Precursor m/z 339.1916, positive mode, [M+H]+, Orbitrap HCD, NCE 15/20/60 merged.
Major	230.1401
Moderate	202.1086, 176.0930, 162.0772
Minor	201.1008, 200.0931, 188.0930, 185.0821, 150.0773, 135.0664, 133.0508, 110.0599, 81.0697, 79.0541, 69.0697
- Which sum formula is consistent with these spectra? C18H22N6O
- What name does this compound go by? 9-methyl-6-(4-{[(3-methylpyridin-4-yl)oxy]methyl}piperidin-1-yl)-9H-purine
- 2D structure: c1nccc(OCC2CCN(c3ncnc4c3ncn4C)CC2)c1C
